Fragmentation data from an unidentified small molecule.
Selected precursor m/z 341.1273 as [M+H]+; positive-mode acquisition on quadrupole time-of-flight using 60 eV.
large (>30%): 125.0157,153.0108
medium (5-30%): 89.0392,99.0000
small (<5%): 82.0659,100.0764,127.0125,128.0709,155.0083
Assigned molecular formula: C16H21ClN2O4
Which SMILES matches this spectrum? Cc1ccc(C(=O)N2CCOC(CN(C)CC(=O)O)C2)c(Cl)c1
